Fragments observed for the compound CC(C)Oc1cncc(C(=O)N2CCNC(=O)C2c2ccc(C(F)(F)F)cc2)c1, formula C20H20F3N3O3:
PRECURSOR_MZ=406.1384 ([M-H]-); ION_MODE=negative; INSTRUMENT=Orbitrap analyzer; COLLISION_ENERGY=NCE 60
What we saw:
#mass/charge;I(rel);Ion
41.9981;999;CNO-
93.0215;652;C5H3NO-
94.0293;169;C5H4NO-
109.0165;67;C5H3NO2-
145.0265;56;C7H4F3-
170.0217;44;C8H3F3N-
180.0625;64;C10H8F2N-
293.0539;85;C14H8F3N2O2-
